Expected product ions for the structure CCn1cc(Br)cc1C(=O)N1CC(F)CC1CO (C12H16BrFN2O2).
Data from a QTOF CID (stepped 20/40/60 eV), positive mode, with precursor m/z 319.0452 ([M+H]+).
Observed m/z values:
strong (>30%): 199.971 [C7H7BrNO+] 102.071 [C5H9FN+]
medium (5-30%): 93.057 [C6H7N+] 171.940 [C5H3BrNO+] 143.945 [C4H3BrN+] 319.046 [C12H17BrFN2O2+] 92.050 [C6H6N+]
